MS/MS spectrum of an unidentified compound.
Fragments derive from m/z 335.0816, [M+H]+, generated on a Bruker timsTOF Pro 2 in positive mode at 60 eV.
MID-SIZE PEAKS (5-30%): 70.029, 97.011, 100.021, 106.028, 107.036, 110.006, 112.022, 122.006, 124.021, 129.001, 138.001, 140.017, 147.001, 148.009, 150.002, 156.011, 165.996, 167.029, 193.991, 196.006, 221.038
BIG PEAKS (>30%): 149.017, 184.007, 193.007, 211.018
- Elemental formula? C14H14N4O4S
- Can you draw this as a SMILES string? CCOC(=O)c1sc2ncn(Cc3nnc(C)o3)c(=O)c2c1C
